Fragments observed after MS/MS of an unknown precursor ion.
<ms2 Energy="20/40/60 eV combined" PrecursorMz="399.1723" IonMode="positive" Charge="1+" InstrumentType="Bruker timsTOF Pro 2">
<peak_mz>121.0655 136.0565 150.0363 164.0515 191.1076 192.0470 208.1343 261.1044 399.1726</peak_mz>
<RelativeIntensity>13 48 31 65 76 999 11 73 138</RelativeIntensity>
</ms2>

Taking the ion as [M+H]+, the neutral mass is 399.1723 - 1.0073 = 398.1650 Da.
122 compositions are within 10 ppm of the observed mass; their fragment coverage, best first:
C17H26F4N2O2S -0.2 ppm, 100%
C19H24F2N2O5 -0.8 ppm, 100%
C22H23FN2O4 +2.1 ppm, 100%
C14H22N8O6 -3.0 ppm, 100%
C12H21F3N8O4 +3.1 ppm, 100%
Candidates C22H23FN2O4 and C14H22N8O6 explain the spectrum equally; C22H23FN2O4 is correct (+2.1 ppm, RDBE 12).
Consistent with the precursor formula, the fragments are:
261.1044 C14H14FN2O2+, loss of C8H10O2
192.0470 C10H7FNO2+, loss of C12H17NO2
164.0515 C9H7FNO+, loss of C13H17NO3
150.0363 C8H5FNO+, loss of C14H19NO3
136.0565 C8H7FN+, loss of C14H17NO4
Putative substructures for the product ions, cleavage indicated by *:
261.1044 *C1CCCN1C(=O)c1cc2c(cc1F)NC(=O)CC2
192.0470 *C(=O)c1cc2c(cc1F)NC(=O)CC2
164.0515 *c1cc2c(cc1F)NC(=O)CC2
These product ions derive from COc1ccc(OC)c(C2CCCN2C(=O)c2cc3c(cc2F)NC(=O)CC3)c1, molecular formula C22H23FN2O4.
Stereochemistry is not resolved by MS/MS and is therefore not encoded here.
